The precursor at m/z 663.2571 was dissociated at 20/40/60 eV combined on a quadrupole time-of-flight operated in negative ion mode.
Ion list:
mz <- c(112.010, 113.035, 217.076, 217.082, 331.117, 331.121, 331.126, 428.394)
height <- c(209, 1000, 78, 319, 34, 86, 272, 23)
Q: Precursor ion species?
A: [2M-H]-
Q: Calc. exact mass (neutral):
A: 332.1307
Q: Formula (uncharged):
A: C16H20N4O2S
Q: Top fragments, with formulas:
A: 113.035 C4H5N2O2-; 112.010 C4H4N2S-
Q: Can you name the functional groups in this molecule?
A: amide; urea; benzene ring; thiazole
Q: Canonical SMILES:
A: CNC(=O)CNC(=O)Nc1nc(C)c(Cc2cccc(C)c2)s1
